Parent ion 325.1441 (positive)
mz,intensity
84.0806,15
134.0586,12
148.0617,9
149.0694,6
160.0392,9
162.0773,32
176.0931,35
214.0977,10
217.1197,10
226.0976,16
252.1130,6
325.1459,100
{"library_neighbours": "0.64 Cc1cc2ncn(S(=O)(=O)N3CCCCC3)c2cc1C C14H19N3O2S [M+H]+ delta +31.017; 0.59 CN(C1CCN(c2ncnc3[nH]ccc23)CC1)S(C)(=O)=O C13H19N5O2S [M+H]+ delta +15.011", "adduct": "[M+H]+", "candidate_formulas": "C13H20N6O2S (-0.1 ppm), C17H21FO5 (-1.5 ppm), C18H22F2OS (+2.7 ppm); 21 CHNOPSFCl formulas within 5 ppm", "formula": "C13H20N6O2S", "groups": "sulfonamide; piperidine; imidazole; pyrimidine", "smiles": "CN(C1CCN(c2ncnc3ncn(C)c23)CC1)S(C)(=O)=O", "instrument": "Orbitrap ID-X", "collision_energy": "NCE 20/60 merged"}
